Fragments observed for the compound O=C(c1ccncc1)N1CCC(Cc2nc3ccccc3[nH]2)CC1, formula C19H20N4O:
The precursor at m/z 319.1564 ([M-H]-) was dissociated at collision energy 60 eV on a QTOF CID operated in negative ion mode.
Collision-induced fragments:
78.035 57
130.054 999
155.062 141
157.077 27
169.079 32
170.085 225
185.109 103
CCS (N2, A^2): 183.7
